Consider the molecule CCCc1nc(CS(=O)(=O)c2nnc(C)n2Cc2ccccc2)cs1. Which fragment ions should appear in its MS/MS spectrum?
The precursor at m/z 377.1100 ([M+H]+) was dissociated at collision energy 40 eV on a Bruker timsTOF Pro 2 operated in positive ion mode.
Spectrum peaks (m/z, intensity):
mz_values <- c(91.0545, 140.0530, 70.9955)
intensity_values <- c(100, 39, 5)
annotation <- c("C7H7+", "C7H10NS+", NA)
